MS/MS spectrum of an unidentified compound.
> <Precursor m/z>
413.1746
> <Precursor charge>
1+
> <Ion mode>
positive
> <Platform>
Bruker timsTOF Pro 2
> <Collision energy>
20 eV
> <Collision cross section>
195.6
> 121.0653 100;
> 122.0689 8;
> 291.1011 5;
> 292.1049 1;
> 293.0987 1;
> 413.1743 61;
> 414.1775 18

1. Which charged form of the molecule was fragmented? [M+H]+
2. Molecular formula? C22H25ClN4O2
3. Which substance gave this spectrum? 7-chloro-2-({4-[(4-methoxyphenyl)methyl]-1,4-diazepan-1-yl}methyl)-4H-pyrido[1,2-a]pyrimidin-4-one
4. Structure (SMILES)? COc1ccc(CN2CCCN(Cc3cc(=O)n4cc(Cl)ccc4n3)CC2)cc1
